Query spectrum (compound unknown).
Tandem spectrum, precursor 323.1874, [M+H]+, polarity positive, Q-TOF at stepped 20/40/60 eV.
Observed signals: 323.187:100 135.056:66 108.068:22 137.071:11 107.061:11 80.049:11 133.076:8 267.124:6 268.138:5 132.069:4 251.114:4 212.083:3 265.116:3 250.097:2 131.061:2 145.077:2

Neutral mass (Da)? 322.1794. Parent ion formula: C19H23N4O+. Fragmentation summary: 137.071 C7H9N2O+; 135.056 C7H7N2O+; 108.068 C6H8N2+; 107.061 C6H7N2+; 80.049 C5H6N+. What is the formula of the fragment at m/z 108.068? C6H8N2+. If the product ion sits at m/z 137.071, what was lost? C12H14N2. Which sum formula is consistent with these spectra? C19H22N4O. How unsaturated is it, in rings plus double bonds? 11. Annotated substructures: amide, aniline nitrogen, benzene ring, pyridine. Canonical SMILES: CNc1ccc(C(=O)N2CCN(CC3CC3)c3ccccc32)cn1.
